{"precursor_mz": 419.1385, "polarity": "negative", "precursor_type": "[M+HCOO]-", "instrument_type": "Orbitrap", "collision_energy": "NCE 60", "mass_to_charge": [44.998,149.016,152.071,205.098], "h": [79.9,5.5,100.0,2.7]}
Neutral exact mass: 374.1397
Candidate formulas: C12H25Cl2FN6O2 (+0.8 ppm), C20H23ClN2O3 (+1.5 ppm), C12H21F3N4O6 (-2.7 ppm), C14H18N10OS (+4.6 ppm), C18H27FO3S2 (+4.6 ppm); 50 CHNOPSFCl formulas within 5 ppm
Top-ranked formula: C20H23ClN2O3
Annotated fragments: 152.071 C8H10NO2-, 149.016 C9H6Cl-
Molecular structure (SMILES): CC(C(=O)NC1CCc2cc(Cl)ccc21)N1C(=O)C2CCCCC2C1=O
